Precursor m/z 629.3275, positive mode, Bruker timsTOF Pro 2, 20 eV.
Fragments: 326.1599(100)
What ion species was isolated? [2M+Na]+. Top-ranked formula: C15H21N5O2. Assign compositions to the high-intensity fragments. 326.1599 C15H21N5NaO2+.
